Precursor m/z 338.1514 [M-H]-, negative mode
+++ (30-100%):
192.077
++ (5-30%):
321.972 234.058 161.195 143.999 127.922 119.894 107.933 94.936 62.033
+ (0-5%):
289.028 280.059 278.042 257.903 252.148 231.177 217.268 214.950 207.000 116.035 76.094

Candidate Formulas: C10H23FN7O3P (+0.8 ppm), C19H21N3O3 (+1.1 ppm), C16H22FN3O4 (-2.2 ppm), C10H26N7O2PS (-5.8 ppm), C19H21F4N (-6.9 ppm); 45 CHNOPSFCl formulas within 10 ppm
Formula: C19H21N3O3
Precursor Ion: C19H20N3O3-
Fragments: 192.077 C9H10N3O2-
Smiles: n1oc(C)c(C(=O)NC2CC(=O)N(C3CC3c3ccccc3)C2)c1C
Instrument: Bruker timsTOF Pro 2
Collision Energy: 60 eV
Ccs: 196.5
